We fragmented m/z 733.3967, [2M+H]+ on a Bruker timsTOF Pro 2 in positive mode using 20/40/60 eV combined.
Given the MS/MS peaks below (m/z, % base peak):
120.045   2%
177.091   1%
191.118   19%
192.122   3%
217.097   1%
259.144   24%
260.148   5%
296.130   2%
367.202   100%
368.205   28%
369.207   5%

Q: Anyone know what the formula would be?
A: C22H26N2O3
Q: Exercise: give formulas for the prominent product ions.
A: 367.202 C22H27N2O3+, 259.144 C15H19N2O2+, 191.118 C11H15N2O+
Q: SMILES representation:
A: Cc1ccc(OCCCC(=O)Nc2ccc(C(=O)N3CCCC3)cc2)cc1
